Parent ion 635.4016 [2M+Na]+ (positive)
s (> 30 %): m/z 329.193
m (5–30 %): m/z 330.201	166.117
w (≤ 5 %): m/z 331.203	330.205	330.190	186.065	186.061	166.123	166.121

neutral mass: 306.2056
formula: C16H26N4O2
fragments: 186.065 C8H9N3NaO+; 166.121 C8H17NNaO+
groups: alcohol; urea; pyrrolidine; pyrazole
name: N-(5-cyclopropyl-1-methyl-1H-pyrazol-3-yl)-3-(hydroxymethyl)-3-propylpyrrolidine-1-carboxamide
smiles: CCCC1(CO)CCN(C(=O)Nc2cc(C3CC3)n(C)n2)C1
instrument: Bruker timsTOF Pro 2
collision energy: 60 eV
ccs: 276.8
